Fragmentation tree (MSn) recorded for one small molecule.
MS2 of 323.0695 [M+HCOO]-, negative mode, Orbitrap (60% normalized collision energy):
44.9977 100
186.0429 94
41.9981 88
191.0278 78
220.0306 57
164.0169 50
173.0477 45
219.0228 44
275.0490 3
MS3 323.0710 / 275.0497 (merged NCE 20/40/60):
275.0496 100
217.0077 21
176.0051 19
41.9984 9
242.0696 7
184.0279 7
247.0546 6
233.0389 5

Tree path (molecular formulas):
C14H15N2O5S-, minus CH4O2 gives C13H11N2O3S-
{"formula": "C13H14N2O3S", "smiles": "O=C1CSc2ccc(C(=O)N3CC(C)(O)C3)cc2N1"}
